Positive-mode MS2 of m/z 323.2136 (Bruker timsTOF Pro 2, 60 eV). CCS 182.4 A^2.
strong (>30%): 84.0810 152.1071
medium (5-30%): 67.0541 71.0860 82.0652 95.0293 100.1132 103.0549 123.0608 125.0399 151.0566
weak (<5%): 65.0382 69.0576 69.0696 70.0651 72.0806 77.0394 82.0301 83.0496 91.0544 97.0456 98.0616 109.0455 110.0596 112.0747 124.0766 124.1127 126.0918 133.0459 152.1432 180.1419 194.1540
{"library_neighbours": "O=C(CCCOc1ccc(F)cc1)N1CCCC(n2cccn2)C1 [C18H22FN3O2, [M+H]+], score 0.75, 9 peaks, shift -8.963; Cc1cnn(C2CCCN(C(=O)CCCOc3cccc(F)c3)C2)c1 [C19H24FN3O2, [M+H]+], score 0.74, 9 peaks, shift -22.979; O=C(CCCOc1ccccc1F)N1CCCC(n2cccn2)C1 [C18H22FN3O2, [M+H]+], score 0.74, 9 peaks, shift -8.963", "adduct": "[M+H]+", "formula": "C18H27FN2O2", "fragments": "152.1071 C9H14NO+, 84.0810 C5H10N+, 71.0860 C5H11+", "smiles": "CCC(CC)(CN)C(=O)N1CCC(Oc2ccc(F)cc2)CC1"}
